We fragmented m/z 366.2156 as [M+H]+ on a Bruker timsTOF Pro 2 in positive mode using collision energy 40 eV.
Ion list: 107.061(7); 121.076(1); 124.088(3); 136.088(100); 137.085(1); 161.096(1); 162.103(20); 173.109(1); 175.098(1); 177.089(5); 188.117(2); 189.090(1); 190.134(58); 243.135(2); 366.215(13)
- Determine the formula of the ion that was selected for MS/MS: C18H24N9+
- Which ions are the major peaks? 190.134 C11H16N3+, 177.089 C7H9N6+, 162.103 C9H12N3+, 136.088 C7H10N3+, 107.061 C6H7N2+
- Neutral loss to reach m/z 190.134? C7H8N6
- Which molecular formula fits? C18H23N9
- Key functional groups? aniline nitrogen, piperidine, pyrazole, pyrimidine
- Report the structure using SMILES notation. Cc1cc(N2CCC(Nc3cc(-n4cccn4)nc(N)n3)CC2)nc(C)n1
